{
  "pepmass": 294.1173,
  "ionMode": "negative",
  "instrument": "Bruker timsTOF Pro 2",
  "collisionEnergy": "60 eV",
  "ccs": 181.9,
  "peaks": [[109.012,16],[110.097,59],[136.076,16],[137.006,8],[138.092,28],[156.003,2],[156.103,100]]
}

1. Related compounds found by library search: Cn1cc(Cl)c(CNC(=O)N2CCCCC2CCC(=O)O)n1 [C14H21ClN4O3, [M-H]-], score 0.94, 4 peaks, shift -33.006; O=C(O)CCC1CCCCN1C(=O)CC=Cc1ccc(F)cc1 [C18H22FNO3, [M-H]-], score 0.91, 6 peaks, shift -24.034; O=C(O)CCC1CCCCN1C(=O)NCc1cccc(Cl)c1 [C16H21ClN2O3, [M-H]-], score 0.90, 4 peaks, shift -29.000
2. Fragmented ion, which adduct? [M-H]-
3. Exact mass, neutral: 295.1242
4. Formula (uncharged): C15H21NO3S
5. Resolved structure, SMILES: Cc1ccc(CC(=O)N2CCCCC2CCC(=O)O)s1
